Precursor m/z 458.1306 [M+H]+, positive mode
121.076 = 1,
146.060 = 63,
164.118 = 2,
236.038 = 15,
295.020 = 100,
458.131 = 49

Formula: C21H23N5O3S2
Fragments: 295.020 C12H11N2O3S2+, 146.060 C9H8NO+
Smiles: O=C(c1ccc(NC2=NC3CS(=O)(=O)CC3S2)cc1)N1CCN(c2ccccn2)CC1
Instrument: Orbitrap ID-X
Collision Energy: merged NCE 20/45/60
